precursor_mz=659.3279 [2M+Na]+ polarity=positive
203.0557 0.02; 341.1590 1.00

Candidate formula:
C16H22N4O3
Precursor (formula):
C32H44N8NaO6+
Annotated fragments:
341.1590 C16H22N4NaO3+
Instrument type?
Bruker timsTOF Pro 2
CE:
60 eV
CCS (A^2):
259.2
